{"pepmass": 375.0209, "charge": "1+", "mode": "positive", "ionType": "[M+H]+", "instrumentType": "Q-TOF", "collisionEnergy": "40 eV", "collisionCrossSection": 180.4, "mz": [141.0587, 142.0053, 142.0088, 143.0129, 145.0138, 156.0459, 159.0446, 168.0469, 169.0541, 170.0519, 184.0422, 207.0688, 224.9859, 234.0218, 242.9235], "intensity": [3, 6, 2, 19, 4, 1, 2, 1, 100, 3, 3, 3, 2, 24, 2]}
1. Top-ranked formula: C17H11ClN2O4S
2. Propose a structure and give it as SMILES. c1cc(S(=O)(=O)Nc2cc(Cl)ccc2O)c2cccc3c2c1NC3=O
